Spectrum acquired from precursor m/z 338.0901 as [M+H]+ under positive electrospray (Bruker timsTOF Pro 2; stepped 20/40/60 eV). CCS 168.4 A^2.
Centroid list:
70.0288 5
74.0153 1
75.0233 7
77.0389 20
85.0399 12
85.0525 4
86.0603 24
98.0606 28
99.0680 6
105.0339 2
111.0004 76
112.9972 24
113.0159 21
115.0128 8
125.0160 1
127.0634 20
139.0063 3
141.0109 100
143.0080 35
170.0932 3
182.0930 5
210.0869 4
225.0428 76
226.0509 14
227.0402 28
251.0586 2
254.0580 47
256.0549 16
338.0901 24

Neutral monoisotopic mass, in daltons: 337.0829. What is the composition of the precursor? C15H17ClN3O4+. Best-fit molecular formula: C15H16ClN3O4. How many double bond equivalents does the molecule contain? 9. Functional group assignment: amide, benzene ring, morpholine, aryl chloride. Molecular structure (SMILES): Cc1nnc(C2COCCN2C(=O)COc2cccc(Cl)c2)o1. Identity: 2-(3-chlorophenoxy)-1-[3-(5-methyl-1,3,4-oxadiazol-2-yl)morpholin-4-yl]ethan-1-one.
